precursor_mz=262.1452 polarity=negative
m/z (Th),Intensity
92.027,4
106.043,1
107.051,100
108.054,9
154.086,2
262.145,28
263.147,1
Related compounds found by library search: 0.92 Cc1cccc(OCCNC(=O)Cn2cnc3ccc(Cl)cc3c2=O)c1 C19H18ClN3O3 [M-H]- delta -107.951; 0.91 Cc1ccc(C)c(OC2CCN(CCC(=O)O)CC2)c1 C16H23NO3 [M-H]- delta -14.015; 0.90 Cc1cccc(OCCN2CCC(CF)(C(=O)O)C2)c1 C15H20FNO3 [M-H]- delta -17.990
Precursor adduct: [M-H]-
What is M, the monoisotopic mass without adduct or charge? 263.1521
Best-fit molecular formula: C15H21NO3
List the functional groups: carboxylic acid; tertiary amine; benzene ring; pyrrolidine
Best-matching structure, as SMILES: Cc1cccc(OCCN2CCC(C)(C(=O)O)C2)c1
Which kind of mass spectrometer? Bruker timsTOF Pro 2
Which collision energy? 20/40/60 eV combined
CCS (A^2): 166.2
